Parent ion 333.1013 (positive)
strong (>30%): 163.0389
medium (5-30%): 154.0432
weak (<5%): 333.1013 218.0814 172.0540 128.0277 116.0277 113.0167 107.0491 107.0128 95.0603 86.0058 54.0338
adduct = [M+H]+
formula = C15H16N4O3S
precursor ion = C15H17N4O3S+
smiles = Cc1nnc(N2CC(NC(=O)c3cccc4c3OCCO4)C2)s1
instrument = Orbitrap ID-X
collision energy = NCE 45%
